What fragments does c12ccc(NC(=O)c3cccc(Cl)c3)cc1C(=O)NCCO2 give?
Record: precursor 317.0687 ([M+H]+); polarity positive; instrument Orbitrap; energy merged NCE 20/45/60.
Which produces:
mz: 70.0286 129.0099 138.9945 139.0055 248.0484 274.0275 299.0592 317.0689
RelativeIntensity: 0.087 0.093 0.741 0.097 0.030 0.051 0.037 1.000
assignment: [C3H4NO+] - [C7H4ClO+] - [C13H11ClNO2+] [C14H9ClNO3+] [C16H12ClN2O2+] [C16H14ClN2O3+]
